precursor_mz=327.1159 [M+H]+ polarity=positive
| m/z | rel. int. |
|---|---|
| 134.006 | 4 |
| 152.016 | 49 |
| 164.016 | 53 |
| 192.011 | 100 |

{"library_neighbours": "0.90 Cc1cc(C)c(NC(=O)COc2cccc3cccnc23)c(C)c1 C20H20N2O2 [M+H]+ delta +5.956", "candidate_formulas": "C17H20ClFO3 (+0.4 ppm), C18H18N2O2S (-0.8 ppm), C15H16F2N2O4 (+2.5 ppm), C19H19O3P (+4.4 ppm); 32 CHNOPSFCl formulas within 5 ppm", "formula": "C18H18N2O2S", "class": "Organoheterocyclic compounds / Thienopyridines", "name": "2-{4-OXO-4H,5H-THIENO[3,2-C]PYRIDIN-5-YL}-N-[3-(PROPAN-2-YL)PHENYL]ACETAMIDE", "smiles": "c1cn(CC(=O)Nc2cccc(C(C)C)c2)c(=O)c2ccsc12", "instrument": "Orbitrap ID-X", "collision_energy": "merged NCE 15/20/60"}
